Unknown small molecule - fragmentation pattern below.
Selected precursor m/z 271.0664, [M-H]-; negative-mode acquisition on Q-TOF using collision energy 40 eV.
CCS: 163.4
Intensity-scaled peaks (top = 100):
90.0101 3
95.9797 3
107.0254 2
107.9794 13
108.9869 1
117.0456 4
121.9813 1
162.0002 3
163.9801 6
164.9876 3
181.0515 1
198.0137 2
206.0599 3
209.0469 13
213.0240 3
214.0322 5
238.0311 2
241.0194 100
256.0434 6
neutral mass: 272.0732
formula: C13H12N4OS
groups: amide, nitrile, thioether, benzene ring, pyrazole
smiles: CSc1nn(-c2ccccc2)c(NC(C)=O)c1C#N
